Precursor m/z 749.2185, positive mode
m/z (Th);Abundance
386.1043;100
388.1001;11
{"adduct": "[2M+Na]+", "neutral_mass": "363.1150", "formula": "C18H19ClFN3O2", "instrument": "Bruker timsTOF Pro 2", "collision_energy": "40 eV", "ccs": "258.7"}
